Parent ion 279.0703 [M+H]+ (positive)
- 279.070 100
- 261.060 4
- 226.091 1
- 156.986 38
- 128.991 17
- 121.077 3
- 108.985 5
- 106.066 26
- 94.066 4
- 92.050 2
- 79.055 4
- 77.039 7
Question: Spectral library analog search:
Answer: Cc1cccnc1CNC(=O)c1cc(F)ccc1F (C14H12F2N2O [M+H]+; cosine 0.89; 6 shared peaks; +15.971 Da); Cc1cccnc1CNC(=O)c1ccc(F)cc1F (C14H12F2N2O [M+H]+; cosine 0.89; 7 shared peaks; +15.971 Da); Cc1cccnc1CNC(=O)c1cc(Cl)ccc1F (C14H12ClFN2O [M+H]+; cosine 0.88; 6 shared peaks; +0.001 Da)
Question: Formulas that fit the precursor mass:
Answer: C14H12ClFN2O (+2.9 ppm), C8H13F3O7 (+6.1 ppm), C7H15FO10 (-6.8 ppm), C8H15N4O3PS (+10.0 ppm); 42 CHNOPSFCl formulas within 10 ppm
Question: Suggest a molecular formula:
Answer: C14H12ClFN2O
Question: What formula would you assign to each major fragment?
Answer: 261.060 C14H11ClFN2+, 156.986 C7H3ClFO+, 128.991 C6H3ClF+, 106.066 C7H8N+, 94.066 C6H8N+
Question: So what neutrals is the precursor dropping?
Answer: H2O (water) to 261.060
Question: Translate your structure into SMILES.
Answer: Cc1ccc(CNC(=O)c2ccc(Cl)cc2F)cn1
Question: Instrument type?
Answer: Bruker timsTOF Pro 2
Question: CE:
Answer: 20/40/60 eV combined
Question: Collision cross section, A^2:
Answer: 165.8
